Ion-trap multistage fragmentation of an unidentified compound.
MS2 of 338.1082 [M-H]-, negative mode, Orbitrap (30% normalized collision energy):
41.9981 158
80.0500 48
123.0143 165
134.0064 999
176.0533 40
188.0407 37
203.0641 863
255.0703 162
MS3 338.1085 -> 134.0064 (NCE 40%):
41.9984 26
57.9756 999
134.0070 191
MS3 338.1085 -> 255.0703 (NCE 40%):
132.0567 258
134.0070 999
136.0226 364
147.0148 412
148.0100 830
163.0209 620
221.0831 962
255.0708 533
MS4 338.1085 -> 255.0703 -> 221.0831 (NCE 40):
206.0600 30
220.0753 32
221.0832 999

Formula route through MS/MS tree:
C17H16N5OS- -(C10H12N4O)-> C7H4NS-
Question: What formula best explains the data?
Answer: C17H17N5OS
Question: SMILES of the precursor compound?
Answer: Cc1ncc(NC(=O)N(Cc2nc3ccccc3s2)C2CC2)cn1
